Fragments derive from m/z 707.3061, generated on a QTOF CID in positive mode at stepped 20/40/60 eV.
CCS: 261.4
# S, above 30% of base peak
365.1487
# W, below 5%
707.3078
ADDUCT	[2M+Na]+
FORMULA	C19H22N2O4
